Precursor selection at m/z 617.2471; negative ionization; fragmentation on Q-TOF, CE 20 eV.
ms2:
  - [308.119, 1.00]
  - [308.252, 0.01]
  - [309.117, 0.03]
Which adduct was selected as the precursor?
[2M-H]-
Molecular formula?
C13H19N5O2S
Elemental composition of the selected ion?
C26H37N10O4S2-
